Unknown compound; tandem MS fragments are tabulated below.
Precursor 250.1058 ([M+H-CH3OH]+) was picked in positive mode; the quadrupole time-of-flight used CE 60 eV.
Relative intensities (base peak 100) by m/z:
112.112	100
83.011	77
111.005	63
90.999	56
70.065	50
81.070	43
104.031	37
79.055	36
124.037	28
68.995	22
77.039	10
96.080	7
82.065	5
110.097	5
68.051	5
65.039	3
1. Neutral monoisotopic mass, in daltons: 281.1239
2. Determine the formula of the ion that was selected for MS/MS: C11H15F3NO2+
3. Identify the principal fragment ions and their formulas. 112.112 C7H14N+, 111.005 C3H2F3O+, 90.999 C3HF2O+, 83.011 C2H2F3+, 70.065 C4H8N+
4. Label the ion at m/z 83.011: C2H2F3+
5. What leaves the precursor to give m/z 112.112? C4HF3O2
6. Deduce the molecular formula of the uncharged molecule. C12H18F3NO3
7. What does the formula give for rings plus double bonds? 3
8. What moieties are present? ester; amide; methoxy; trifluoromethyl
9. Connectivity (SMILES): COC(=O)C1(N(C)C(=O)CC(F)(F)F)CCCCC1
